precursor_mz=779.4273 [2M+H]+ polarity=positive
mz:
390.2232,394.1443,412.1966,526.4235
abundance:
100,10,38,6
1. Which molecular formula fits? C24H27N3O2
2. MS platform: Bruker timsTOF Pro 2
3. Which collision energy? 40 eV
4. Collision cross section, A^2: 280.6
